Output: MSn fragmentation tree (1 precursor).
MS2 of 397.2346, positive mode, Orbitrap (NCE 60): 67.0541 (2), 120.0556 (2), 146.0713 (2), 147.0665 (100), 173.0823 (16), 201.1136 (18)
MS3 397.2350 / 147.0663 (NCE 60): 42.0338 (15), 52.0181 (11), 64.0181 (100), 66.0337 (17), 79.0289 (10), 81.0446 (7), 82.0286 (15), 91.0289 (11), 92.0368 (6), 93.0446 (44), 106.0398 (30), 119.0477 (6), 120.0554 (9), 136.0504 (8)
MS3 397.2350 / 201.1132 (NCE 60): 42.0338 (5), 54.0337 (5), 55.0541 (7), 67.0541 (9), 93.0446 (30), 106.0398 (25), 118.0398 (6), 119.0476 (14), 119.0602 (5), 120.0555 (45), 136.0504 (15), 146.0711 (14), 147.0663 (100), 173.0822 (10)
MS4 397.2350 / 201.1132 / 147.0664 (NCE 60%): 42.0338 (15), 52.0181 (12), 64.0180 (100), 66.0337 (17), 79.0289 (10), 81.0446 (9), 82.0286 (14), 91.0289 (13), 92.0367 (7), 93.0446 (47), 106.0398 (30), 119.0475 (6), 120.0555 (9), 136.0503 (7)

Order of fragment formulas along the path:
C21H29N6O2+, minus C14H22N2O2 gives C7H7N4+
C21H29N6O2+, minus C10H16N2O2 gives C11H13N4+, minus C4H6 gives C7H7N4+
Q: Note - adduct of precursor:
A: [M+H]+
Q: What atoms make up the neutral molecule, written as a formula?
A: C21H28N6O2
Q: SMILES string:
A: c1cc2c(N3CCC(OCC#CCN4CCN(C(C)=O)CC4)CC3)nccn2n1
